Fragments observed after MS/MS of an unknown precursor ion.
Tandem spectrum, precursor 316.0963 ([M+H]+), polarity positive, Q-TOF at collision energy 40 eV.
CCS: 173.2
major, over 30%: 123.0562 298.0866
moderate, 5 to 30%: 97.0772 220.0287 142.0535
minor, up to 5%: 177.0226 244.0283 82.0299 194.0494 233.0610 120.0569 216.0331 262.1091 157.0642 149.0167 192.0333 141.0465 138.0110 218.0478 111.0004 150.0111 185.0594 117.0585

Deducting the [M+H]+ adduct from the precursor gives 316.0963 - 1.0073 = 315.0890 Da.
formula_candidates=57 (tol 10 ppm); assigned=C15H14ClN5O; error=+1.1 ppm; rdbe=11
Top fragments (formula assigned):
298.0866 C15H13ClN5+, loss of water (H2O)
220.0287 C10H7ClN3O+, loss of C5H8N2
194.0494 C9H9ClN3+, loss of C6H6N2O
177.0226 C9H6ClN2+, loss of C6H9N3O
97.0772 C5H9N2+, loss of C10H6ClN3O
Annotation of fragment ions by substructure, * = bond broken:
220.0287 *C(=O)Nc1ccn(-c2ccccc2Cl)n1
194.0494 *Nc1ccn(-c2ccccc2Cl)n1
177.0226 *c1ccn(-c2ccccc2Cl)n1
97.0772 *c1cnn(C)c1C
The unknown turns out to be N-[1-(2-chlorophenyl)-1H-pyrazol-3-yl]-1,5-dimethyl-1H-pyrazole-4-carboxamide; its formula is C15H14ClN5O and its SMILES is Cc1c(C(=O)Nc2ccn(-c3ccccc3Cl)n2)cnn1C.
